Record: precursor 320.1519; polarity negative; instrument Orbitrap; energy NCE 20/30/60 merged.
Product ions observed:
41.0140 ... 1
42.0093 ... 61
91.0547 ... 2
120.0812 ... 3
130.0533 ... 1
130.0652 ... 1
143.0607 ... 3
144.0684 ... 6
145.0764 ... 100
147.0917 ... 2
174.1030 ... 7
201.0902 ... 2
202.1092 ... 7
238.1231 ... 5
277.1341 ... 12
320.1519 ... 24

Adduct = [M-H]-
Neutral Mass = 321.1590
Precursor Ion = C18H18N5O-
Fragments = 202.1092 C10H12N5-; 120.0812 C8H10N-
Formula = C18H19N5O
Groups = amide, benzene ring
Smiles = Cc1cc(-n2nnnc2CNC(=O)Cc2ccccc2)ccc1C
